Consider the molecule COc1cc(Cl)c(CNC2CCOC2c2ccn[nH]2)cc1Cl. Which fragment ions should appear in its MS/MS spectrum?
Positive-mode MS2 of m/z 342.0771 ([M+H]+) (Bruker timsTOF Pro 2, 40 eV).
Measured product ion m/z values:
major [>30%] | 188.9873
moderate [5-30%] | 111.0002; 138.9951
CCS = 175.6
